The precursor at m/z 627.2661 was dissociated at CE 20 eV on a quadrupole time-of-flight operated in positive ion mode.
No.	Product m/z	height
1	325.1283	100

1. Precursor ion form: [2M+Na]+
2. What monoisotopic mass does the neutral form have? 302.1379
3. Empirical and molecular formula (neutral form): C15H18N4O3
4. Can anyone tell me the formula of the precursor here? C30H36N8NaO6+
5. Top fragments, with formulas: 325.1283 C15H18N4NaO3+
